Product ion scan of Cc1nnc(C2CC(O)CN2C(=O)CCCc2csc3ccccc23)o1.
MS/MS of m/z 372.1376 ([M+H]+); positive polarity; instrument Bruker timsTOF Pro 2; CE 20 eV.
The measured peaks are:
Dominant (30-100%): 372.1386 [C19H22N3O3S+],203.0533 [C12H11OS+],170.0929 [C7H12N3O2+],86.0609 [C4H8NO+] | Intermediate (5-30%): 68.0502 [C4H6N+] | Minor (0-5%): 85.0411 [C3H5N2O+]
